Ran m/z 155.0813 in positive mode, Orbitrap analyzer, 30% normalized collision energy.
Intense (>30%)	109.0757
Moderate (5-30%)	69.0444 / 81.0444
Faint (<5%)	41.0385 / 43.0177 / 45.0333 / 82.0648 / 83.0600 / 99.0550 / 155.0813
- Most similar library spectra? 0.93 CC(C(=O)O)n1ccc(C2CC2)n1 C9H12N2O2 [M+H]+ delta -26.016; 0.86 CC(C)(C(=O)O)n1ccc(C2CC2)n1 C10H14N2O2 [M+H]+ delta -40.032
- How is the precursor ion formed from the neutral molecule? [M+H]+
- Proposed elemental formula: C7H10N2O2
- What's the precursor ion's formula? C7H11N2O2+
- Assign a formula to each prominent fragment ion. 109.0757 C6H9N2+; 81.0444 C4H5N2+; 69.0444 C3H5N2+
- What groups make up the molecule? carboxylic acid, pyrazole
- Candidate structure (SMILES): CCC(C(=O)O)n1cccn1
- Assigned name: 2-(1H-pyrazol-1-yl)butanoic acid
